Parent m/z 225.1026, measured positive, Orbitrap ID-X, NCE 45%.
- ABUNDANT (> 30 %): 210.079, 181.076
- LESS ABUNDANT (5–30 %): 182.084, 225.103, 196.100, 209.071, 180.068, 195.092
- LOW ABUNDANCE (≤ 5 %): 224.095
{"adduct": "[M]+", "formula": "C14H13N2O+", "class": "Diazanaphthalenes / Benzodiazines", "groups": "methoxy, benzene ring", "name": "1-methoxy-5-methylphenazin-5-ium", "smiles": "COc1cccc2c1nc1ccccc1[n+]2C"}
